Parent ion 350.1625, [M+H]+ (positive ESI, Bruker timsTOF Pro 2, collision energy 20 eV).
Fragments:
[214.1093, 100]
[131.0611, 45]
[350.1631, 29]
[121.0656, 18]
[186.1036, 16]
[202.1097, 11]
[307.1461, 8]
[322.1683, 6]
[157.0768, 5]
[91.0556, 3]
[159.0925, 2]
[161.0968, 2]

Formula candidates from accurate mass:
C18H24ClN3O2 (-1.4 ppm), C11H24ClN9S (-3.3 ppm), C19H19N5O2 (+3.9 ppm), C9H25FN5O6P (+7.4 ppm); 51 CHNOPSFCl formulas within 10 ppm
Give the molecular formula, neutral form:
C19H19N5O2
Note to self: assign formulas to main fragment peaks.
322.1683 C18H20N5O+; 214.1093 C11H12N5+; 202.1097 C10H12N5+; 121.0656 C8H9O+; 91.0556 C7H7+
Q: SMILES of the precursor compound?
Cc1ccccc1OCC(=O)Nc1ccccc1-c1nnnn1C1CC1
